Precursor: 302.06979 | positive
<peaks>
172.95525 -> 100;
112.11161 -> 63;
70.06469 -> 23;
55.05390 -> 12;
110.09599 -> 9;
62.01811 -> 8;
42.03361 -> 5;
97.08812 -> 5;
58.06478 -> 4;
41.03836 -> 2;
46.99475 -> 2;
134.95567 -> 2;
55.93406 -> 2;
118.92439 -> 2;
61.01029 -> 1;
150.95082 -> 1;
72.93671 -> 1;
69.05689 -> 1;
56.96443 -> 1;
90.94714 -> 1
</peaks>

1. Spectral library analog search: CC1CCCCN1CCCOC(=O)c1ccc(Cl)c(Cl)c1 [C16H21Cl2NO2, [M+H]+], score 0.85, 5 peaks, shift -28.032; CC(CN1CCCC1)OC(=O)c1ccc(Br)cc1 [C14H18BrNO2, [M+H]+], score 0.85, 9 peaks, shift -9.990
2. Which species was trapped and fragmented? [M+H]+
3. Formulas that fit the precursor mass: C10H15ClF3N3S (-0.7 ppm), C14H12N3O3P (+2.9 ppm), C14H17Cl2NO2 (-3.7 ppm); 23 CHNOPSFCl formulas within 5 ppm
4. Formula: C14H17Cl2NO2
5. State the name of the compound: 1-(pyrrolidin-1-yl)propan-2-yl 2,4-dichlorobenzoate
6. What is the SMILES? CC(CN1CCCC1)OC(=O)c1ccc(Cl)cc1Cl
7. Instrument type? Orbitrap ID-X
8. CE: NCE 60%
